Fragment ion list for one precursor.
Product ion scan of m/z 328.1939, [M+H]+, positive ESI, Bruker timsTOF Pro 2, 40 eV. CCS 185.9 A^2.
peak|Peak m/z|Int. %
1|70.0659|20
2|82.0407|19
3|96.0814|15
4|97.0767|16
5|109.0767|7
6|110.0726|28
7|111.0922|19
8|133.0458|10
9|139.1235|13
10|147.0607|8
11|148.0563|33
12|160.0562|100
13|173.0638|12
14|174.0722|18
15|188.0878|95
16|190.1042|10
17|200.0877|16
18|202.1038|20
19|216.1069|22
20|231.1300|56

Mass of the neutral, [M+H]+ basis: 328.1939 - 1.0073 = 327.1866 Da
10 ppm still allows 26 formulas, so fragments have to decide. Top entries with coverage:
C17H29NO3S -0.6 ppm, 83%
C18H22FN5 +2.1 ppm, 100%
C11H30N5O2PS +2.6 ppm, 92%
C11H30N5O2PS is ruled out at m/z 133.0458, a fragment that C18H22FN5 explains as C9H6F+.
best_formula=C18H22FN5 ppm_error=+2.1 rdbe=10
Subformula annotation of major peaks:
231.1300 C14H16FN2+, loss of C4H7N3
188.0878 C12H11FN+, loss of C6H12N4
160.0562 C10H7FN+, loss of C8H16N4
148.0563 C9H7FN+, loss of C9H16N4
110.0726 C5H8N3+, loss of C13H15FN2
Parts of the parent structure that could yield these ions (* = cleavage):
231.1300 *CN1CCC(c2c[nH]c3ccc(F)cc23)CC1
148.0563 *C(*)c1c[nH]c2ccc(F)cc12
110.0726 *Cc1cnnn1CC
All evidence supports C18H22FN5 with the connectivity CCn1nncc1CN1CCC(c2c[nH]c3ccc(F)cc23)CC1.
